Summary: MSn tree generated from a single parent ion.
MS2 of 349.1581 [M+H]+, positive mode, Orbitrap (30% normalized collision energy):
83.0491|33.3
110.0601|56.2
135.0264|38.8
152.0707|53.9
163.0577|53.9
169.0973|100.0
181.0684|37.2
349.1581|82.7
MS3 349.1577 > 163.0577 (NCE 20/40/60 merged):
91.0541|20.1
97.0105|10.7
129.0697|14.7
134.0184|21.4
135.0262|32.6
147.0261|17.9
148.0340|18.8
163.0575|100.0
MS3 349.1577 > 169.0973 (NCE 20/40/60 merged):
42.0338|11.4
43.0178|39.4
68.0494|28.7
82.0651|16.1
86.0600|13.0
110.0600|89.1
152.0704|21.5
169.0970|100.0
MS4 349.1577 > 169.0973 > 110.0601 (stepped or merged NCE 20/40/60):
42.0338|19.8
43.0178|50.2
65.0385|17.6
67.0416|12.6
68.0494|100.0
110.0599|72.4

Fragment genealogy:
C18H25N2O3S+ -(C8H14N2O3)-> C10H11S+
C18H25N2O3S+ -(C10H12OS)-> C8H13N2O2+ -(C2H5NO)-> C6H8NO+
Question: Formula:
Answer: C18H24N2O3S
Question: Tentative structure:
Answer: Cc1noc(C)c1CCC(=O)NCC1(c2ccsc2)CCOCC1
